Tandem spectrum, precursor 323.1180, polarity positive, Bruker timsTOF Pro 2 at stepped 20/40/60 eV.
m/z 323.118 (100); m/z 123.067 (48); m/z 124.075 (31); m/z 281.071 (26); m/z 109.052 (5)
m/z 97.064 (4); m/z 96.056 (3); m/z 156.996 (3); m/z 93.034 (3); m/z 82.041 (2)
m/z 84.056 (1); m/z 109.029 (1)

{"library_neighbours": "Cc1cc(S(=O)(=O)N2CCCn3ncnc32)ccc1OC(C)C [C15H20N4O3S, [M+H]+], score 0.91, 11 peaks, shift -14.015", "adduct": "[M+H]+", "formula": "C14H18N4O3S", "fragments": "281.071 C11H13N4O3S+; 156.996 C6H5O3S+; 123.067 C5H7N4+; 109.052 C4H5N4+; 96.056 C4H6N3+; 93.034 C6H5O+", "smiles": "CC(C)Oc1ccc(S(=O)(=O)N2CCCn3ncnc32)cc1"}
